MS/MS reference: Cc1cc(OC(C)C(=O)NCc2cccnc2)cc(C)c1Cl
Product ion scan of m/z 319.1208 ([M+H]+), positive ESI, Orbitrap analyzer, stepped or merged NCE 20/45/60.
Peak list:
* peak_mz=107.0602; i=100; annotation=C6H7N2+
* peak_mz=319.1205; i=92; annotation=C17H20ClN2O2+
* peak_mz=106.0650; i=21
* peak_mz=164.0945; i=16; annotation=C9H12N2O+
* peak_mz=92.0493; i=8; annotation=C6H6N+
* peak_mz=183.0575; i=6; annotation=C10H12ClO+
* peak_mz=109.0760; i=5; annotation=C6H9N2+
